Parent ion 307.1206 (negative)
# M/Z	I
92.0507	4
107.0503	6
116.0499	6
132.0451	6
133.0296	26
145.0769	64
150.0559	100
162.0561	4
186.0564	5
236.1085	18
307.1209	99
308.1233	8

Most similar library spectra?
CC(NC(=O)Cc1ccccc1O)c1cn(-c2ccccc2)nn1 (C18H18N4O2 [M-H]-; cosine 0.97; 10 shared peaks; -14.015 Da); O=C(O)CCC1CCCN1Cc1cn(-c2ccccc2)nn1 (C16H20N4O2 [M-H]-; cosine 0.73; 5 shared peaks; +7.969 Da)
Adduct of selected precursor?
[M-H]-
Which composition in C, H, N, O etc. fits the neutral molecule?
C17H16N4O2
For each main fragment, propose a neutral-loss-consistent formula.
150.0559 C8H8NO2-, 133.0296 C8H5O2-, 132.0451 C8H6NO-, 116.0499 C8H6N-, 107.0503 C7H7O-
Can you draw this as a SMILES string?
O=C(Cc1ccccc1O)NCc1cn(-c2ccccc2)nn1
Instrument:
Bruker timsTOF Pro 2
CE:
20 eV
Collision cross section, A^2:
170.8
